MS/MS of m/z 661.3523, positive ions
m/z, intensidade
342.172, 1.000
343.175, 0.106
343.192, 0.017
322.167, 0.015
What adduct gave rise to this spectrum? [2M+Na]+
What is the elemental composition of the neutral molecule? C16H22FN5O
Which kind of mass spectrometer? Bruker timsTOF Pro 2
Collision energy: 40 eV
CCS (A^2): 247.4
